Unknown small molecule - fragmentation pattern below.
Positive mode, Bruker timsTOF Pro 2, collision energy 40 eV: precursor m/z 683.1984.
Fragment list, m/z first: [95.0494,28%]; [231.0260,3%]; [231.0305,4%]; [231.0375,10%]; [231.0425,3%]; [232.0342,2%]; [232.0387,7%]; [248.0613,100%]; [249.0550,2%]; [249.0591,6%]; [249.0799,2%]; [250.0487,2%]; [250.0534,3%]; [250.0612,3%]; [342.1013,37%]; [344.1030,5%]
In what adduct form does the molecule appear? [2M+H]+
Neutral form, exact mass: 341.0946
Formula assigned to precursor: C32H31N10O4S2+
Which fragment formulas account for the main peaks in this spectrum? 248.0613 C10H10N5OS+; 95.0494 C6H7O+
Which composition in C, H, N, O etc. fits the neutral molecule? C16H15N5O2S
What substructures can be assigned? amide, thioether, benzene ring, furan, imidazole
Resolved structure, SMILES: CC(NC(=O)CSc1nnc2[nH]c3ccccc3n12)c1ccco1
